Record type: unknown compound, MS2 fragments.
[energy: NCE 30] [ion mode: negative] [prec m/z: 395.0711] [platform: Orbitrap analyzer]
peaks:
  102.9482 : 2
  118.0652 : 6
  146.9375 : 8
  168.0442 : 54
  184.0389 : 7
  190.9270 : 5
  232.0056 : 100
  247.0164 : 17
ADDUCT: [M-H]-
FORMULA: C20H16N2O5S
GROUPS: carboxylic acid; lactam; sulfonamide; benzene ring
SMILES: O=C1Nc2ccc(S(=O)(=O)NC(Cc3ccccc3)C(=O)O)c3cccc1c23
